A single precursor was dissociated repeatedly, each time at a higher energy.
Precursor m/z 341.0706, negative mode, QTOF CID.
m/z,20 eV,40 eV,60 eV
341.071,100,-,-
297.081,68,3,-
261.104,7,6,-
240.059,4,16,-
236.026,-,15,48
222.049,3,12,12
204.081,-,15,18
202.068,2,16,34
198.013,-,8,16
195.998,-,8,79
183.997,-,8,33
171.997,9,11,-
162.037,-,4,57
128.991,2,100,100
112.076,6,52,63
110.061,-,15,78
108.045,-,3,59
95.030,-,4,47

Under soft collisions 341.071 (C15H15ClFN2O4-) leads; under hard collisions 128.991 (C6H3ClF-) leads.
What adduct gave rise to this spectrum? [M-H]-. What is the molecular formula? C15H16ClFN2O4. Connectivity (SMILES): CNC(=O)C1CCC(C(=O)O)N(C(=O)c2ccc(F)c(Cl)c2)C1.
